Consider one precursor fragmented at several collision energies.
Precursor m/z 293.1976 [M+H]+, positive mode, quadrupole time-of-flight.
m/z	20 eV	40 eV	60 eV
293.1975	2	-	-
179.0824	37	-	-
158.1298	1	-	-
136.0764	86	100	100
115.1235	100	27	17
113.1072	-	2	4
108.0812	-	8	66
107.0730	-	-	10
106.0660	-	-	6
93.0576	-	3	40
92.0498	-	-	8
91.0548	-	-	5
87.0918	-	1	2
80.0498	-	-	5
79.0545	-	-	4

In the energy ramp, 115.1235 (C6H15N2+) starts as the base peak and 136.0764 (C8H10NO+) ends as it.
{"fragments": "179.0824 C9H11N2O2+, 136.0764 C8H10NO+, 115.1235 C6H15N2+, 108.0812 C7H10N+, 93.0576 C6H7N+", "formula": "C15H24N4O2", "smiles": "CCN1CCN(C(=O)NCc2c(C)cc(C)[nH]c2=O)CC1", "name": "N-[(4,6-dimethyl-2-oxo-1,2-dihydropyridin-3-yl)methyl]-4-ethylpiperazine-1-carboxamide"}
